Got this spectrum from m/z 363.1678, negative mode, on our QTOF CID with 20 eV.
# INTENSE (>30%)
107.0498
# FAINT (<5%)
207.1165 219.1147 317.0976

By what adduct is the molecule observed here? [M+HCOO]-
Determine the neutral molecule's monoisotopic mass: 318.1692
Elemental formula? C16H22N4O3
Which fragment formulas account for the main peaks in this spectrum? 107.0498 C7H7O-
What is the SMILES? O(CC(C)NC(=O)NCCc1nc(C)no1)c1ccc(C)cc1
